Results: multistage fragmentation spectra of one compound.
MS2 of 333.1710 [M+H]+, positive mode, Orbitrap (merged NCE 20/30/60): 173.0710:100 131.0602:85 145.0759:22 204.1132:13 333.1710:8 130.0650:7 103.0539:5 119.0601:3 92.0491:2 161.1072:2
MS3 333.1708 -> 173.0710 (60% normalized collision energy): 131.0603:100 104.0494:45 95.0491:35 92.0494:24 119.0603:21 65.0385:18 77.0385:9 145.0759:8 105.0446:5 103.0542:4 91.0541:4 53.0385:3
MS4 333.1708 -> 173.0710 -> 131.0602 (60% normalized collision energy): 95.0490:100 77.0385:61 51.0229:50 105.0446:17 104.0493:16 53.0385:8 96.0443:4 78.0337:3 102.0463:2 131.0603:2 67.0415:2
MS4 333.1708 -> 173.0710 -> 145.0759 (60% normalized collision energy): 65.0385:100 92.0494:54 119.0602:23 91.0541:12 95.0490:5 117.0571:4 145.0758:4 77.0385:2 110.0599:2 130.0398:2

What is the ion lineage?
C20H21N4O+ -(C10H12N2)-> C10H9N2O+ -(C2H2O)-> C8H7N2+
C20H21N4O+ -(C10H12N2)-> C10H9N2O+ -(CO)-> C9H9N2+
{"formula": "C20H20N4O", "smiles": "CC(c1cccc(C#N)c1)N(C)C(=O)CCc1[nH]nc2ccccc12", "name": "N-[1-(3-cyanophenyl)ethyl]-3-(1H-indazol-3-yl)-N-methylpropanamide"}
